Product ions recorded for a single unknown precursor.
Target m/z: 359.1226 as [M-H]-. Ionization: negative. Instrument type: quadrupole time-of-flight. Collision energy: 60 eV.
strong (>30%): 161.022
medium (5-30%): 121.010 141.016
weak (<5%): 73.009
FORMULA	C16H19F3N2O4
SMILES	O=C(CN1CCCC1C(=O)O)NCCOc1ccc(C(F)(F)F)cc1
